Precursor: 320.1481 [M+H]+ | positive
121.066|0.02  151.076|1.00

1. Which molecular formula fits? C15H20F3NO3
2. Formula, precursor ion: C15H21F3NO3+
3. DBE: 5
4. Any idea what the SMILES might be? COc1ccc(CN2CCC(O)(C(F)(F)F)CC2)c(OC)c1
5. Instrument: Bruker timsTOF Pro 2
6. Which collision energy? 20 eV
7. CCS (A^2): 168.4
